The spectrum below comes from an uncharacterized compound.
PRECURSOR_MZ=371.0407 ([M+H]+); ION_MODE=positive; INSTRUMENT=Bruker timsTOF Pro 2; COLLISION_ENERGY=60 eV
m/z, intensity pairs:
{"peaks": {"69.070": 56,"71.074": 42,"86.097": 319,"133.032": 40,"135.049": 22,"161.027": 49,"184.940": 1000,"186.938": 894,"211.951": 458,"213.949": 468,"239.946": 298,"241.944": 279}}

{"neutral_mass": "370.0328", "precursor_ion": "C15H17BrFN2O3+", "formula": "C15H16BrFN2O3", "groups": "carboxylic acid, amide, benzene ring, indole, aryl fluoride, aryl bromide", "smiles": "CC(C)(C)C(NC(=O)c1cc2c(F)cc(Br)cc2[nH]1)C(=O)O"}
